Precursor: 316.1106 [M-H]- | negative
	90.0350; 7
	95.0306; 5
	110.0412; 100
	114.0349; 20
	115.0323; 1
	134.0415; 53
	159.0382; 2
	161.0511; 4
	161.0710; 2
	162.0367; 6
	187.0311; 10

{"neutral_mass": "317.1176", "formula": "C16H16FN3O3", "smiles": "O=C(NC(CC1CC1)C(=O)O)c1cnn(-c2ccc(F)cc2)c1", "name": "3-cyclopropyl-2-{[1-(4-fluorophenyl)-1H-pyrazol-4-yl]formamido}propanoic acid", "instrument": "Bruker timsTOF Pro 2", "collision_energy": "60 eV", "ccs": "182.2"}
